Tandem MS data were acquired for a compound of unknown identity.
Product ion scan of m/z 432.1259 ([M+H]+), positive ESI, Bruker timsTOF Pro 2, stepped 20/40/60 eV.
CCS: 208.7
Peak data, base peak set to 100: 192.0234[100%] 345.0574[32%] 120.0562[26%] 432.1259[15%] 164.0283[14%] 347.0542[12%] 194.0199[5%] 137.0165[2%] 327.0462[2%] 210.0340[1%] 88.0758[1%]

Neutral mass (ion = [M+H]+): 432.1259 - 1.0073 = 431.1186 Da.
Elemental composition C20H22ClN5O2S (+0.8 ppm, RDBE 12), picked from 221 formulas within 10 ppm.
Reading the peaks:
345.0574 C16H14ClN4OS+, loss of morpholine (C4H9NO)
192.0234 C8H6N3OS+, loss of C12H17ClN2O
164.0283 C7H6N3S+, loss of C13H17ClN2O2
With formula C20H22ClN5O2S, the structure that explains the spectrum is Cn1cc(-c2nc(C(=O)NCC(c3cccc(Cl)c3)N3CCOCC3)cs2)cn1.
